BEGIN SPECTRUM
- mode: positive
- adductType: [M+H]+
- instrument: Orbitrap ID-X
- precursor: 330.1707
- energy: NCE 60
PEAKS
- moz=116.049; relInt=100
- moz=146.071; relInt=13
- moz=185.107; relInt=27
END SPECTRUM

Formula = C20H19N5
Precursor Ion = C20H20N5+
Groups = tertiary amine; nitrile; benzene ring; pyrrolidine
Smiles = C1CCN(Cc2ccc(C#N)cc2)C1c1nc(-c2ccccc2)n[nH]1
